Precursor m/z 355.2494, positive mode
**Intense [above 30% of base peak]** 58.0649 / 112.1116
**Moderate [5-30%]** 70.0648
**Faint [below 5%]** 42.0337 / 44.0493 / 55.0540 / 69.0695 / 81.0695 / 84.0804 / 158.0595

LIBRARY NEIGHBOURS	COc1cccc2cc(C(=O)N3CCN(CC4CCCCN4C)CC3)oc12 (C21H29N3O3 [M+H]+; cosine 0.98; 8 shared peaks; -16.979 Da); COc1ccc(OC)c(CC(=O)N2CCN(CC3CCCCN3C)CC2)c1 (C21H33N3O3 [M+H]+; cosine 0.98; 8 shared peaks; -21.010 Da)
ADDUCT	[M+H]+
FORMULA	C21H30N4O
DIAGNOSTIC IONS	84.0804 = tetrahydropyridinium (piperidine type)
GROUPS	amide, tertiary amine, benzene ring, indole, piperidine, piperazine
SMILES	Cc1ccc2[nH]c(C(=O)N3CCN(CC4CCCCN4C)CC3)cc2c1
INSTRUMENT	Orbitrap ID-X
COLLISION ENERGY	60% (normalized)
